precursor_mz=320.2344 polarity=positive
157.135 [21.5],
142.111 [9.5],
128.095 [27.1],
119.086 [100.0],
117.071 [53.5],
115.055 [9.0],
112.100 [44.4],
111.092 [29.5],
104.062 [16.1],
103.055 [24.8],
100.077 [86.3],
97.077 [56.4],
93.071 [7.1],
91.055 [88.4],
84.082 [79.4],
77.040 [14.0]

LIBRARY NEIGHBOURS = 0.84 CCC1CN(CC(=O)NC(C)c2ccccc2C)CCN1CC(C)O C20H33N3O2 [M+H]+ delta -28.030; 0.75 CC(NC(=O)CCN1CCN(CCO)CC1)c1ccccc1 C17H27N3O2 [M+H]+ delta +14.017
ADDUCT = [M+H]+
CANDIDATE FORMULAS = C18H29N3O2 (+3.6 ppm), C13H30ClN7 (+6.3 ppm), C11H26FN9O (+8.4 ppm), C23H29N (-9.0 ppm); 10 CHNOPSFCl formulas within 10 ppm
FORMULA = C18H29N3O2
SMILES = Cc1ccccc1C(C)NC(=O)C(C)N1CCN(CCO)CC1
INSTRUMENT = Bruker timsTOF Pro 2
COLLISION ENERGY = 60 eV
CCS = 174.9
